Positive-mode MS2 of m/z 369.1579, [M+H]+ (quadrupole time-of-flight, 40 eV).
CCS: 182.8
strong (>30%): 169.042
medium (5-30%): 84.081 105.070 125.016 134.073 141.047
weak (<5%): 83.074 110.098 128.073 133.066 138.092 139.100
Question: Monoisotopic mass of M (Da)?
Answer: 368.1503
Question: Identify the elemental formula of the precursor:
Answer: C18H26ClN2O4+
Question: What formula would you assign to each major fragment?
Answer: 169.042 C9H10ClO+, 141.047 C8H10Cl+, 125.016 C7H6Cl+, 105.070 C8H9+, 84.081 C5H10N+
Question: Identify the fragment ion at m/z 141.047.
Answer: C8H10Cl+
Question: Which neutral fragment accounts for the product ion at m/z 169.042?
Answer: C9H16N2O3
Question: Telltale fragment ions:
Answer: 125.016 = chlorobenzyl; 84.081 = tetrahydropyridinium (piperidine type)
Question: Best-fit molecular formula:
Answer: C18H25ClN2O4
Question: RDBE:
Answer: 7
Question: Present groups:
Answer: carboxylic acid, amide, tertiary amine, benzene ring, piperidine, aryl chloride
Question: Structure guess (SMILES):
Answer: Cc1ccc(Cl)c(OC(C)C(=O)N2CCC(N(C)CC(=O)O)CC2)c1
